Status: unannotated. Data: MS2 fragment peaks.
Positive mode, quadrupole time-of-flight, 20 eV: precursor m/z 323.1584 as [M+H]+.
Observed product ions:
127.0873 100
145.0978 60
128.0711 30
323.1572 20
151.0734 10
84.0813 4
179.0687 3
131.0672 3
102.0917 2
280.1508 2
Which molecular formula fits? C14H21F3N2O3
SMILES: NC(=O)N1CCCC1COC(=O)C1CCCC(C(F)(F)F)C1
